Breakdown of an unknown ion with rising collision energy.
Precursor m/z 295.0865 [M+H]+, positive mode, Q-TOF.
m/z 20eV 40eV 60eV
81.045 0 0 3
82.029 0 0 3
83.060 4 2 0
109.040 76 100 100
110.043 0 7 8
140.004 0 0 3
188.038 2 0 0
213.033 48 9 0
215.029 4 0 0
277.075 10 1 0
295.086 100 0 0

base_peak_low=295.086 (C12H15N4O3S+); base_peak_high=109.040 (C5H5N2O+)
1. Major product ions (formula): 213.033 C8H9N2O3S+; 109.040 C5H5N2O+
2. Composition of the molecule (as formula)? C12H14N4O3S
3. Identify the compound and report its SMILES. CCc1nc(NC(=O)c2ccnn2C)sc1C(=O)OC
